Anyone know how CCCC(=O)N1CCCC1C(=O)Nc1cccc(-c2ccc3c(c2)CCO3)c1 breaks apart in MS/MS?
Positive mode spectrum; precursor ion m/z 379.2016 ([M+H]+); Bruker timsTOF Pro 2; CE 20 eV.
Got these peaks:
30-100%: m/z 140.1073 [C8H14NO+],168.1023 [C9H14NO2+],70.0653 [C4H8N+]
CCS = 211.7
